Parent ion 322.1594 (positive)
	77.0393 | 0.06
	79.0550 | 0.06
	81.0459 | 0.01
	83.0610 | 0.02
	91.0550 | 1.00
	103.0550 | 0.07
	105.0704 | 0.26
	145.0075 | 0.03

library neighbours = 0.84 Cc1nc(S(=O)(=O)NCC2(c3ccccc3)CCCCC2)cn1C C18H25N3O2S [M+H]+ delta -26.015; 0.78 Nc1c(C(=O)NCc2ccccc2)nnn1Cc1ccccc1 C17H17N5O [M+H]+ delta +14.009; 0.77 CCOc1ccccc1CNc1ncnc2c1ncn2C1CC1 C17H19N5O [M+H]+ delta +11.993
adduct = [M+H]+
formula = C16H23N3O2S
fragments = 105.0704 C8H9+, 103.0550 C8H7+, 91.0550 C7H7+, 79.0550 C6H7+, 77.0393 C6H5+
smiles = CC(C)C(CNS(=O)(=O)c1cnn(C)c1)Cc1ccccc1
name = N-(2-benzyl-3-methylbutyl)-1-methyl-1H-pyrazole-4-sulfonamide
instrument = Bruker timsTOF Pro 2
collision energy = 60 eV
ccs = 170.5
